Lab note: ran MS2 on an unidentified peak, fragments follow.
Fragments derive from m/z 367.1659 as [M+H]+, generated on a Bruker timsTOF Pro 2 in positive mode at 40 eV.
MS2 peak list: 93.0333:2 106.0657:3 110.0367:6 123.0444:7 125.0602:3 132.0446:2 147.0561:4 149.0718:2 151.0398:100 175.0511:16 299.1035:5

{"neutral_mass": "366.1580", "precursor_ion": "C21H23N2O4+", "formula": "C21H22N2O4", "smiles": "COc1cc(C(=O)Nc2ccc3c(c2)C(=O)NC3)ccc1OC1CCCC1"}
